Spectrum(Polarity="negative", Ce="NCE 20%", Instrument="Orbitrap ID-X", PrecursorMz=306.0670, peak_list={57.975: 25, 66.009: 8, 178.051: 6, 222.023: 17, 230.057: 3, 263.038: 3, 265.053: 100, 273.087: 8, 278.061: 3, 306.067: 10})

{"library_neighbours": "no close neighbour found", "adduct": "[M-H]-", "formula": "C12H13N5O3S", "smiles": "n12nc(N)sc1nnc2-c1cc(OC)c(OC)c(OC)c1"}
